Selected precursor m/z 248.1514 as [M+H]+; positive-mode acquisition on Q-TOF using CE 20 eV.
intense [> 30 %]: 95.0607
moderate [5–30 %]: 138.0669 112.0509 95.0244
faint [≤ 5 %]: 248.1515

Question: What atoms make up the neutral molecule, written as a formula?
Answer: C12H17N5O
Question: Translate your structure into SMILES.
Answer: CC(NC(=O)c1ccnn1C(C)C)c1cn[nH]c1
